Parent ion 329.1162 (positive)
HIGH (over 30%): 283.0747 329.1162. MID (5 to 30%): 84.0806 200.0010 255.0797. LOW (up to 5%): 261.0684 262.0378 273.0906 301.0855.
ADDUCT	[M+H]+
FORMULA	C14H20N2O5S
NEUTRAL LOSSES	C2H6O (ethanol) to 283.0747
SMILES	CCOC(=O)Cn1cc(S(=O)(=O)N2CCCCC2)ccc1=O
NAME	ETHYL 2-[2-OXO-5-(PIPERIDINE-1-SULFONYL)-1,2-DIHYDROPYRIDIN-1-YL]ACETATE
INSTRUMENT	Orbitrap ID-X
COLLISION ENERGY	20% (normalized)
